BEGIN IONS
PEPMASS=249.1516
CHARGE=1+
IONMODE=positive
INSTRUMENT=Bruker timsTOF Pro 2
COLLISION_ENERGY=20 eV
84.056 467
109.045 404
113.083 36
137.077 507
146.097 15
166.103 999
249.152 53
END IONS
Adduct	[M+H]+
Formula	C13H17FN4
Name	[1-(2-fluorophenyl)propan-2-yl][(1-methyl-1H-1,2,4-triazol-5-yl)methyl]amine
Smiles	CC(Cc1ccccc1F)NCc1ncnn1C
